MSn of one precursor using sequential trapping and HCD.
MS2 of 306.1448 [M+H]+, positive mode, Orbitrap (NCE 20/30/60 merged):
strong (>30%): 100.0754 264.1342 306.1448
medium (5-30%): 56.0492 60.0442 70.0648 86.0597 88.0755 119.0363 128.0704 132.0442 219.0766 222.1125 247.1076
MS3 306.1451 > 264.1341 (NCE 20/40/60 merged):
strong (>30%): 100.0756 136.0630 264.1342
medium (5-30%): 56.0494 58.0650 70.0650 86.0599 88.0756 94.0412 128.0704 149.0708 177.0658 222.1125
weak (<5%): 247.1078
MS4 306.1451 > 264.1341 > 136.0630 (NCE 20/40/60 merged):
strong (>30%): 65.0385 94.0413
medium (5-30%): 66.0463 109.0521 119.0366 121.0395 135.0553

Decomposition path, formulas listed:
C15H20N3O4+ -(C2H2O)-> C13H18N3O3+ -(C6H10NO2)-> C7H8N2O+
{"formula": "C15H19N3O4", "smiles": "CC(=O)NN=Cc1ccc(OCC(=O)N2CCOCC2)cc1"}
